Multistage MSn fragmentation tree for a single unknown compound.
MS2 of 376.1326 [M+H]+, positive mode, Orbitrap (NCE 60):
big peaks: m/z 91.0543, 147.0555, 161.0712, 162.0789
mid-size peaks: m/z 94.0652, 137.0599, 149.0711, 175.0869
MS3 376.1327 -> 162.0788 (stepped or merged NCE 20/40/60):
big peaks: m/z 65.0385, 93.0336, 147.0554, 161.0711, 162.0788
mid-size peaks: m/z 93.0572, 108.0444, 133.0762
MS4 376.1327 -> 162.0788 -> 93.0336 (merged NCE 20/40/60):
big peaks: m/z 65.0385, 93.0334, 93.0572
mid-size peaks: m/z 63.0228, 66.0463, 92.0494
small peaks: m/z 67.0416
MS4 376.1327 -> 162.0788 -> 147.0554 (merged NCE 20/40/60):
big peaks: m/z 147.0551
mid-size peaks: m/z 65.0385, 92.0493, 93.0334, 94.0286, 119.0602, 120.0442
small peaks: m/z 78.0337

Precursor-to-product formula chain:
C18H22N3O4S+ -(C9H12NO3S)-> C9H10N2O+ -(CH3)-> C8H7N2O+
Which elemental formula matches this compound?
C18H21N3O4S
Elucidated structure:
c1c(OC)ccc(S(=O)(=O)NCCc2nc(-c3ccco3)cn2C)c1C
